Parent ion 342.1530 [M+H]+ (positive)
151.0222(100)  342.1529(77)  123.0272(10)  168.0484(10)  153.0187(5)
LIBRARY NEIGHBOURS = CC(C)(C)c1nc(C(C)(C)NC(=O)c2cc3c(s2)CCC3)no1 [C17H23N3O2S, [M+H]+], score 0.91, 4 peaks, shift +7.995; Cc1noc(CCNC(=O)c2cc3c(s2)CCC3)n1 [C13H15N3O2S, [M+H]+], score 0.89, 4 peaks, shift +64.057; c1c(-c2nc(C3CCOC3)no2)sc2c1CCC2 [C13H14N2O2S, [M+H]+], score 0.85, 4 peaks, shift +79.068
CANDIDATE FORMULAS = C20H23NO2S (+2.3 ppm), C15H24ClN5S (+4.8 ppm), C11H20N9O2P (-6.0 ppm), C12H22ClF2N5O2 (+8.0 ppm), C9H20F5N5O3 (-8.5 ppm); 49 CHNOPSFCl formulas within 10 ppm
FORMULA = C20H23NO2S
GROUPS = amide, benzene ring, thiophene
SMILES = c1cc(C2CC2)c(C(=O)NCC2(c3ccccc3)CCOCC2)s1
INSTRUMENT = Bruker timsTOF Pro 2
COLLISION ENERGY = 20 eV
CCS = 180.1
